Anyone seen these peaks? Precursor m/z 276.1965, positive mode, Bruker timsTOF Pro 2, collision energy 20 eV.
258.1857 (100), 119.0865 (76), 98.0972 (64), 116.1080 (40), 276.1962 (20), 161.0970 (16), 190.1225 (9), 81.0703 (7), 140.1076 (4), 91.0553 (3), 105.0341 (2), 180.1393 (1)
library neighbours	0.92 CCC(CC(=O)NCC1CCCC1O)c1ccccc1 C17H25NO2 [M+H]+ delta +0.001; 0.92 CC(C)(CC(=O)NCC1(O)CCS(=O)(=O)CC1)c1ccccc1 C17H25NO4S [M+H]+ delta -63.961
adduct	[M+H]+
neutral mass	275.1885
formula	C17H25NO2
groups	amide; alcohol; benzene ring
smiles	CC(C)(CC(=O)NCC1CCCC1O)c1ccccc1
